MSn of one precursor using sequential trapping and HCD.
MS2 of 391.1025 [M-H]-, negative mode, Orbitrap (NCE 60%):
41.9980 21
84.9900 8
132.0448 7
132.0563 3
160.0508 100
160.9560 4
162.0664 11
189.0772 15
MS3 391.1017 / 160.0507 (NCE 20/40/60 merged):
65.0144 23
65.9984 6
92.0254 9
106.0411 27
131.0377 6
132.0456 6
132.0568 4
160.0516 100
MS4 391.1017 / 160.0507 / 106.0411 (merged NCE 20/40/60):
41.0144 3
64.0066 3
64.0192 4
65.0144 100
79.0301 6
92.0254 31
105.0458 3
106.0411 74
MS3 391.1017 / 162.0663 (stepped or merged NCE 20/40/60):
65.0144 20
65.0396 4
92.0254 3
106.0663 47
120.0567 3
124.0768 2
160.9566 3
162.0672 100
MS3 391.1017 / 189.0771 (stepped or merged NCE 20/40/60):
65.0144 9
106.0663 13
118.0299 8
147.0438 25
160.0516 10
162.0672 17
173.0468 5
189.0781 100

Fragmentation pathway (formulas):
C18H14F3N4O3-, minus C10H8F3NO2 gives C8H6N3O-, minus C3H2O gives C5H4N3-
C18H14F3N4O3-, minus C9H4N3O3 gives C9H10F3N-
{"formula": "C18H15F3N4O3", "smiles": "O=C(Cc1ccc(OC(F)(F)F)cc1)N1CCc2nc3cc[nH]n3c(=O)c2C1"}
